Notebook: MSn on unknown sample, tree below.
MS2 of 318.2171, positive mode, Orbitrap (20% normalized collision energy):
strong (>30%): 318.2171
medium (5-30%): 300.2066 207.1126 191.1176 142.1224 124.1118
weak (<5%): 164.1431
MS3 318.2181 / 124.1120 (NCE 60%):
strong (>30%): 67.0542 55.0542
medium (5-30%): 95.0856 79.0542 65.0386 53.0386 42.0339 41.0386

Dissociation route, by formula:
C18H28N3O2+, minus C10H14N2O2 gives C8H14N+
Question: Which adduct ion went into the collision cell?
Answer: [M+H]+
Question: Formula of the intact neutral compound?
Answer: C18H27N3O2
Question: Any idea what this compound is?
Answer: 6-cyclopropyl-2-({1-[(1-hydroxycyclohexyl)methyl]azetidin-3-yl}methyl)-2,3-dihydropyridazin-3-one
Question: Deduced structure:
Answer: C1CC1c1ccc(=O)n(CC2CN(CC3(O)CCCCC3)C2)n1
